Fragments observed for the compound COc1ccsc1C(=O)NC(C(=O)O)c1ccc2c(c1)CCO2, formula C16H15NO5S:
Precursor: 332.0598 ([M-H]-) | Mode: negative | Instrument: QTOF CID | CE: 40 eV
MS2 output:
[82.996   0.710 [C4H3S-]; 97.984   0.390 [C4H2OS-]; 107.991   0.081 [C5H2NS-]; 110.992   0.079 [C5H3OS-]; 113.007   0.296 [C5H5OS-]; 119.037   0.127 [C7H5NO-]; 125.978   0.535 [C5H2O2S-]; 144.046   1.000 [C9H6NO-]; 146.061   0.977 [C9H8NO-]; 200.018   0.075; 212.030   0.142; 213.038   0.482; 217.020   0.094; 241.020   0.105; 245.016   0.250 [C12H7NO3S-]; 254.029   0.099 [C14H8NO2S-]; 255.036   0.407; 256.044   0.348 [C14H10NO2S-]; 272.039   0.467 [C14H10NO3S-]; 273.046   0.287 [C14H11NO3S-]]
Ion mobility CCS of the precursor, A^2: 182.9
